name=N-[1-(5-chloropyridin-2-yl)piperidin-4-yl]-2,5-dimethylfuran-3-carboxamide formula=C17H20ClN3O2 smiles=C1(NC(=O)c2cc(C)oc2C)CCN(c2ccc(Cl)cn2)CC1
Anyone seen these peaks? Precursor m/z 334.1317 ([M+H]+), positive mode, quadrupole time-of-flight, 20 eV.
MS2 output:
123.045 100 C7H7O2+
141.022 8 C6H6ClN2+
195.069 28 C10H12ClN2+
334.132 98 C17H21ClN3O2+
Ion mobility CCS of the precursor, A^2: 180.7
